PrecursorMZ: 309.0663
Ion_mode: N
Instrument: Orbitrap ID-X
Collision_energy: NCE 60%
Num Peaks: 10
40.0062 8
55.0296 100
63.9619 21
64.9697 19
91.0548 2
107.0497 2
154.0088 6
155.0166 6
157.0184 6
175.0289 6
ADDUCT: [M-H]-
FORMULA: C12H14N4O4S
SMILES: Cc1cc(S(=O)(=O)NCc2nncn2C)ccc1C(=O)O
